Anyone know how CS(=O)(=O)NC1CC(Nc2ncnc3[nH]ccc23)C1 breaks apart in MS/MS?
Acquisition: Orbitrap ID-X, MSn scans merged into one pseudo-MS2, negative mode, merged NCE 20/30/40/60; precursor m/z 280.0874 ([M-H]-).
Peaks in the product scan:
moz:40.0191; rel:33
moz:50.0035; rel:150
moz:61.9705; rel:29
moz:63.9624; rel:98
moz:64.0192; rel:98
moz:78.9733; rel:155
moz:91.0302; rel:792
moz:93.0458; rel:27
moz:93.9967; rel:162
moz:106.0411; rel:98
moz:116.0255; rel:35
moz:133.0518; rel:999
moz:146.0279; rel:48
moz:159.0675; rel:259
moz:185.0833; rel:174
moz:280.0870; rel:112
